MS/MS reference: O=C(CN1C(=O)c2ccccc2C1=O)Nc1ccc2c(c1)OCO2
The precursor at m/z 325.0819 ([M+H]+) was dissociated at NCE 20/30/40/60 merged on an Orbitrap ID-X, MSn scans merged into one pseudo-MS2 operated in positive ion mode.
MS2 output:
'51.0229': 20 | '77.0384': 39
'95.0490': 18 | '105.0334': 22
'130.0650': 14 | '133.0283': 27
'160.0392': 100
